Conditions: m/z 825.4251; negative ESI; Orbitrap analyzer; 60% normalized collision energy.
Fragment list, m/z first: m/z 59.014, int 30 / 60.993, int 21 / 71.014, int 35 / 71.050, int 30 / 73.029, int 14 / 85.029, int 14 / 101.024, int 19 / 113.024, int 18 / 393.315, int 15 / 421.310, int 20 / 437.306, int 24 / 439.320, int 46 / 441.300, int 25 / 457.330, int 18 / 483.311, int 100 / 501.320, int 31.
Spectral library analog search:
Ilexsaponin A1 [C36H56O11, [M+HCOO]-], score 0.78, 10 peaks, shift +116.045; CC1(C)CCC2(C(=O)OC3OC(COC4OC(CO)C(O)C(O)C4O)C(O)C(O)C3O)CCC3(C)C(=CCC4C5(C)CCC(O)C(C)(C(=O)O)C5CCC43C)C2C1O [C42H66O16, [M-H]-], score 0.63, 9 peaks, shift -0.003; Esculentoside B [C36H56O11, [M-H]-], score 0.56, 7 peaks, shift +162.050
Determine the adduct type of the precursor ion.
[M-H]-
What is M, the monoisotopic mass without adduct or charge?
826.4351
What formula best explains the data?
C42H66O16
Main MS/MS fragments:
483.311 C30H43O5-, 439.320 C29H43O3-, 71.014 C3H3O2-
Identify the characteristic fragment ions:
113.024 = hexuronic-acid or hexose ring fragment; 59.014 = acetate or sugar cross-ring ion
Sum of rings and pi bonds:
10
Compound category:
Prenol lipids / Terpene glycosides
Which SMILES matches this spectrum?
CC1CCC2(C(=O)OC3OC(COC4OC(CO)C(O)C(O)C4O)C(O)C(O)C3O)CCC3(C)C(=CCC4C5(C)CCC(O)C(C)(C(=O)O)C5CCC43C)C2C1(C)O
